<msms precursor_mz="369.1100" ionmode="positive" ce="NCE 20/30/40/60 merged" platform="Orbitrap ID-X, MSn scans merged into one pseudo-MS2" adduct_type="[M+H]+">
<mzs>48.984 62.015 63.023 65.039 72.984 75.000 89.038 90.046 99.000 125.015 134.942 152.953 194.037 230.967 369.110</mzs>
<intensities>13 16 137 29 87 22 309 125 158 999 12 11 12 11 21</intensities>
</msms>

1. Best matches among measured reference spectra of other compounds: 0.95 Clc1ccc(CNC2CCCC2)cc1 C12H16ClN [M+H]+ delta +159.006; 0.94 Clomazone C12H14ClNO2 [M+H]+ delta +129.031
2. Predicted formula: C19H17ClN4O2
3. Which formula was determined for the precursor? C19H18ClN4O2+
4. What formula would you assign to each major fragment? 125.015 C7H6Cl+, 90.046 C7H6+, 89.038 C7H5+
5. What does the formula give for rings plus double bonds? 13
6. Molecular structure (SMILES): Cc1ccc(N2C(=O)C3N=NN(Cc4ccc(Cl)cc4)C3C2=O)cc1C
